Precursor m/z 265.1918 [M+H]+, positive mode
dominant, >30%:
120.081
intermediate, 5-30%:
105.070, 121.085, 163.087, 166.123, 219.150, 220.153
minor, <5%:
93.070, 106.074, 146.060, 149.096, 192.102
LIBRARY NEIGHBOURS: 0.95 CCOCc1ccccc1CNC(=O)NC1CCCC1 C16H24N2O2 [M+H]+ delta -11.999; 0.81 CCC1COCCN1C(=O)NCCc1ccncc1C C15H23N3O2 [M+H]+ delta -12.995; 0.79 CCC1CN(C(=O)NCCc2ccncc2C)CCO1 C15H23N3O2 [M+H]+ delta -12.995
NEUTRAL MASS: 264.1838
FORMULA: C15H24N2O2
FRAGMENTS: 219.150 C13H19N2O+; 166.123 C10H16NO+; 163.087 C9H11N2O+; 120.081 C8H10N+; 105.070 C8H9+
NEUTRAL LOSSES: C2H6O (ethanol) to 219.150
GROUPS: urea, benzene ring
SMILES: CCOCc1ccccc1CNC(=O)NC(C)CC
INSTRUMENT: Bruker timsTOF Pro 2
COLLISION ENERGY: 20 eV
CCS: 162.2
